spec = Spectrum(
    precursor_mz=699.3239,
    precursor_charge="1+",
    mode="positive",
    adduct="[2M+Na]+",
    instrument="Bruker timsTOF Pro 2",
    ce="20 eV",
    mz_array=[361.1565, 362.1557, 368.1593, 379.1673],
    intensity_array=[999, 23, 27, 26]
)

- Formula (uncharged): C17H26N2O3S
